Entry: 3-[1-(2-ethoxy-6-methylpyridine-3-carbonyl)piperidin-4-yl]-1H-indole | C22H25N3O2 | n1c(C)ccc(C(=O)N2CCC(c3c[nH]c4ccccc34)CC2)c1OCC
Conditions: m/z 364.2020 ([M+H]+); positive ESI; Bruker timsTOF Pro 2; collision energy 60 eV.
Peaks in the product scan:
m/e | rel. int. | ion
80.0500 | 19 | C5H6N+
92.0499 | 6 | C6H6N+
108.0449 | 33 | C6H6NO+
120.0450 | 4 | C7H6NO+
136.0399 | 100 | C7H6NO2+
138.0534 | 4 | 
164.0709 | 5 | C9H10NO2+
CCS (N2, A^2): 195.6
